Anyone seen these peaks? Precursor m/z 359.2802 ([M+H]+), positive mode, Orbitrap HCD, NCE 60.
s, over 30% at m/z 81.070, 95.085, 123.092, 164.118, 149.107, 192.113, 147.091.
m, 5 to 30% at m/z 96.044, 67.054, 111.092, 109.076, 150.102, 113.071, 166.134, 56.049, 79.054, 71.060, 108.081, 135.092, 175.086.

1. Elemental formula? C21H34N4O
2. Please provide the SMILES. Cc1nn(C)c(C)c1C1C(NC2CCC3(CCCC3)CC2)CC(=O)N1C
